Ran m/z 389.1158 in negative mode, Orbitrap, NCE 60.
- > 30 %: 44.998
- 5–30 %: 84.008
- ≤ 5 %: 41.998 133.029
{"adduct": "[M+HCOO]-", "candidate_formulas": "C18H17FN2O4 (+1.1 ppm), C12H23Cl2FN4O2 (-1.8 ppm), C12H21N6O2PS (-2.4 ppm), C13H17F5N2O3 (+4.8 ppm), C13H26ClFN2OS2 (+4.9 ppm); 40 CHNOPSFCl formulas within 5 ppm", "formula": "C18H17FN2O4", "diagnostic_ions": "41.998 = cyanate", "groups": "alcohol; urea; benzene ring; furan; aryl fluoride", "smiles": "O=C(NCc1ccc(F)cc1)NCC(O)c1ccc(-c2ccco2)o1"}
